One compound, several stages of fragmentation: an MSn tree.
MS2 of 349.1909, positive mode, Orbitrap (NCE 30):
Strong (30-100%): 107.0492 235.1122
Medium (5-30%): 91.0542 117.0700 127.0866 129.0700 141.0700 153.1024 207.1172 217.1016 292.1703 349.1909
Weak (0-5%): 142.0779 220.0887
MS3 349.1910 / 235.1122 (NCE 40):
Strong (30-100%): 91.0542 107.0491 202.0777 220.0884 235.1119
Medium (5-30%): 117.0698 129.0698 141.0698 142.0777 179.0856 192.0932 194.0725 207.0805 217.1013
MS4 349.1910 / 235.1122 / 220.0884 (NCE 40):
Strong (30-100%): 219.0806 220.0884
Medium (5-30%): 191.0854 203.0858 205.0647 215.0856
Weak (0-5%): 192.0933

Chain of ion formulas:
C22H25N2O2+, minus C5H10N2O gives C17H15O+, minus CH3 gives C16H12O+
What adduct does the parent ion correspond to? [M+H]+
What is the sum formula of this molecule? C22H24N2O2
Resolved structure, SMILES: CN(CCC=C1c2ccccc2COc2ccccc21)C1CCNC1=O
